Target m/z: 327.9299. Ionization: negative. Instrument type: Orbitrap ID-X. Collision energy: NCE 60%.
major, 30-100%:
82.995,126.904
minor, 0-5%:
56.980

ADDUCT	[M-H]-
FORMULA	C11H8INOS
FRAGMENTS	126.904 I-, 82.995 C4H3S-
SMILES	O=C(Nc1ccc(I)cc1)c1cccs1
